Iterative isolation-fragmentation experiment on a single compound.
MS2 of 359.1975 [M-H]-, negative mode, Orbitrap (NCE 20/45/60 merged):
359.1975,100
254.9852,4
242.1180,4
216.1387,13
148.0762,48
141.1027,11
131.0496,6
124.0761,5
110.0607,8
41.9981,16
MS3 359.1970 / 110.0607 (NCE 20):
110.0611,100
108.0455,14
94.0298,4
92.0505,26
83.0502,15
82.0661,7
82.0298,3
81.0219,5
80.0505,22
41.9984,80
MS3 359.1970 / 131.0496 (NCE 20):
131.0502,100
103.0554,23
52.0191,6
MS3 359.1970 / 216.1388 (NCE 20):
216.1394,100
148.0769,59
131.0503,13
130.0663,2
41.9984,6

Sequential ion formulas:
C20H27N2O4-, minus C14H19NO3 gives C6H8NO-
C20H27N2O4-, minus C11H20N2O3 gives C9H7O-
C20H27N2O4-, minus C6H9NO3 gives C14H18NO-
{"formula": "C20H28N2O4", "smiles": "CC(C)N(C)C(=O)C1CCN(C(=O)CCc2ccc(C(=O)O)cc2)CC1"}
